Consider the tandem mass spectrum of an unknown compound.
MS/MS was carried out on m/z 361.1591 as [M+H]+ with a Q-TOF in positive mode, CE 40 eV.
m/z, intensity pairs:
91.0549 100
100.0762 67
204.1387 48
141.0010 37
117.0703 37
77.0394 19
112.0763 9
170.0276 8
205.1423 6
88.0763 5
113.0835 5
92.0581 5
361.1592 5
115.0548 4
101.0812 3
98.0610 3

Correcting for [M+H]+, the parent compound comes out at 361.1591 - 1.0073 = 360.1518 Da.
Mass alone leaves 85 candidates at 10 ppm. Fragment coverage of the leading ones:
C16H25FN2O4S -0.2 ppm, 99%
C14H19F3N6O2 -0.9 ppm, 89%
C15H23F2N4O2P -2.3 ppm, 97%
C19H24N2O3S +2.9 ppm, 97%
Rather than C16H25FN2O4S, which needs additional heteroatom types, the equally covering C19H24N2O3S is selected (+2.9 ppm, RDBE 9).
Product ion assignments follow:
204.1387 C13H18NO+, loss of C6H7NO2S
141.0010 C6H5O2S+, loss of C13H20N2O
117.0703 C9H9+, loss of C10H16N2O3S
100.0762 C5H10NO+, loss of C14H15NO2S; methylene-morpholinium
91.0549 C7H7+, loss of C12H18N2O3S; benzyl/tropylium
These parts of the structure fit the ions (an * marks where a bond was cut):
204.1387 *C(Cc1ccccc1)CN1CCOCC1
141.0010 *S(=O)(=O)c1ccccc1
117.0703 *CC(*)Cc1ccccc1
100.0762 *CN1CCOCC1
Assigned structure O=S(=O)(NC(Cc1ccccc1)CN1CCOCC1)c1ccccc1; molecular formula C19H24N2O3S.
